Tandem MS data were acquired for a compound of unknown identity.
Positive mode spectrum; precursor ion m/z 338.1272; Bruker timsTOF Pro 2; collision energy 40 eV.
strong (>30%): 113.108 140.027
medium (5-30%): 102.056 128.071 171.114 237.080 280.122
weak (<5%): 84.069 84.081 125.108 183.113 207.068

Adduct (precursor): [M+H]+. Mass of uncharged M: 337.1193. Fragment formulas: 280.122 C14H19ClN3O+; 237.080 C12H14ClN2O+; 171.114 C8H15N2O2+; 140.027 C7H7ClN+; 113.108 C6H13N2+. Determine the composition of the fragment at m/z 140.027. C7H7ClN+. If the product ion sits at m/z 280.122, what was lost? C2H2O2. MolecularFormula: C16H20ClN3O3. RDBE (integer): 8. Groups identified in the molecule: amide; lactam; alcohol; tertiary amine; benzene ring; piperazine; aryl chloride. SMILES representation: O=C(CO)N1CCN(C2CCN(c3ccccc3Cl)C2=O)CC1.
